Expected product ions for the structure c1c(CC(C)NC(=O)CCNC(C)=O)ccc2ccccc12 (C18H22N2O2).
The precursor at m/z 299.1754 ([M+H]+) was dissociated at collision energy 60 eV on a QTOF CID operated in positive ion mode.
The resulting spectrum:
major: 91.054 [C7H7+] 105.070 115.054 128.062 [C10H8+] 129.070 [C10H9+] 130.078 | moderate: 67.055 70.065 [C4H8N+] 77.039 [C6H5+] 79.054 103.054 117.071 127.055 [C10H7+] 143.086 [C11H11+] 145.101
Collision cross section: 166.2
